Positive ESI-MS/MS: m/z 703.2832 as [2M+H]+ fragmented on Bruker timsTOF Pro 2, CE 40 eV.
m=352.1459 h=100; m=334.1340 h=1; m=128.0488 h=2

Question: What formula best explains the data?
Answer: C20H18FN3O2
Question: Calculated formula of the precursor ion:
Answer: C40H37F2N6O4+
Question: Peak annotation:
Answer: 352.1459 C20H19FN3O2+
Question: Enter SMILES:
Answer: O=C(Nc1cc(F)cc(N2CCOCC2)c1)c1ccc2ccccc2n1
Question: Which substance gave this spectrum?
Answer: N-[3-fluoro-5-(morpholin-4-yl)phenyl]quinoline-2-carboxamide
